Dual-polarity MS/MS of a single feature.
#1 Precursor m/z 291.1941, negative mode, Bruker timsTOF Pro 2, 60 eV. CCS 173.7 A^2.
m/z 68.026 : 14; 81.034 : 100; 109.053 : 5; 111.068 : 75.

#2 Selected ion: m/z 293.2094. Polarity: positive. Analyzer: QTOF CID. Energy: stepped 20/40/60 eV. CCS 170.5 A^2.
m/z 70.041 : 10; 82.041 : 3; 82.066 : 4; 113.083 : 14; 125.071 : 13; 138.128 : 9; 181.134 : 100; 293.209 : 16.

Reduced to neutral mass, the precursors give 292.2014 from 291.1941 as [M-H]-, 292.2021 from 293.2094 as [M+H]+.
Formula	C14H24N6O
Fragments	from the [M+H]+ precursor, 181.134 C10H17N2O+, 138.128 C9H16N+, 125.071 C6H9N2O+, 113.083 C4H9N4+, 70.041 C2H4N3+
Name	3-methyl-1-[1-(2-methylprop-2-en-1-yl)piperidin-4-yl]-3-[(4H-1,2,4-triazol-3-yl)methyl]urea
Smiles	C1CN(CC(=C)C)CCC1NC(=O)N(C)Cc1nnc[nH]1
